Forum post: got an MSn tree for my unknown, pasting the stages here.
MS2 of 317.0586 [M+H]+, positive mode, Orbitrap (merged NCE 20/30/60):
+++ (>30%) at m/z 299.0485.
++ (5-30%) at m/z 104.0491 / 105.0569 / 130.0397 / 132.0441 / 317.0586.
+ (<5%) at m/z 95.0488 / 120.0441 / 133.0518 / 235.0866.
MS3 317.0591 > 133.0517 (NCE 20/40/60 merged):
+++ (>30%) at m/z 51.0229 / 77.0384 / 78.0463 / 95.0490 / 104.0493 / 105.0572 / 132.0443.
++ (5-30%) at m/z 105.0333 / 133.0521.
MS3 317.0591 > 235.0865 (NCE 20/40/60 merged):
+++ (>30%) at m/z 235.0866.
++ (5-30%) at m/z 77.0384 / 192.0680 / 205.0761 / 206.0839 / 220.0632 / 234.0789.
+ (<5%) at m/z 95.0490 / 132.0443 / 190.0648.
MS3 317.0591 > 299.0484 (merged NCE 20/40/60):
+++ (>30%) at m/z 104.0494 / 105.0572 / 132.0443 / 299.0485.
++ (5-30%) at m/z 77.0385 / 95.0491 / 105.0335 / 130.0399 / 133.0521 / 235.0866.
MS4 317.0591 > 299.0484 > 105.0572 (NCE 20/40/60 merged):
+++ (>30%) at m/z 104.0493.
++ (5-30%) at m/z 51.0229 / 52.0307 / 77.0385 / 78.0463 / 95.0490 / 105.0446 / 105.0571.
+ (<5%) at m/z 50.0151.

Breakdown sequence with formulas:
C15H13N2O4S+ -(C7H6NO3S)-> C8H7NO+
C15H13N2O4S+ -(H2O3S)-> C15H11N2O+
C15H13N2O4S+ -(H2O)-> C15H11N2O3S+ -(C8H4NO3S)-> C7H7N+
What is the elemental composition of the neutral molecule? C15H12N2O4S
Candidate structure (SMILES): CN(C1=NS(=O)(=O)c2ccccc21)c1ccccc1C(=O)O
